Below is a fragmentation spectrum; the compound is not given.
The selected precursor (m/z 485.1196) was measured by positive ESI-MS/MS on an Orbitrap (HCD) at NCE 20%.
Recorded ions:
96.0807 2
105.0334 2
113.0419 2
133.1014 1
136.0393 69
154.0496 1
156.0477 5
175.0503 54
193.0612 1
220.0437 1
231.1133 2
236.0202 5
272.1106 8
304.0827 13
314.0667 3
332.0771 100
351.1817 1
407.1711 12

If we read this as [M+H]+, the neutral should be 485.1196 - 1.0073 = 484.1123 Da.
Of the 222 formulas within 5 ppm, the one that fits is C24H24N2O5S2 (-0.7 ppm, RDBE 14).
Formulas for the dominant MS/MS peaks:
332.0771 C17H18NO2S2+, loss of C7H7NO3
304.0827 C16H18NOS2+, loss of C8H7NO4
272.1106 C16H18NOS+, loss of C8H7NO4S
236.0202 C11H10NOS2+, loss of C13H15NO4
156.0477 C7H10NOS+, loss of C17H15NO4S
136.0393 C7H6NO2+, loss of C17H19NO3S2
These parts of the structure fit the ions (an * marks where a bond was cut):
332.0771 *C(=O)CCCCCN1C(=O)C(=Cc2ccc(C)cc2)SC1=S
304.0827 *CCCCCN1C(=O)C(=Cc2ccc(C)cc2)SC1=S
236.0202 *N1C(=O)C(=Cc2ccc(C)cc2)SC1=S
Any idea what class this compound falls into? Benzoic acids and derivatives
Everything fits Cc1ccc(C=C2SC(=S)N(CCCCCC(=O)Nc3ccc(C(=O)O)c(O)c3)C2=O)cc1, a C24H24N2O5S2 molecule.
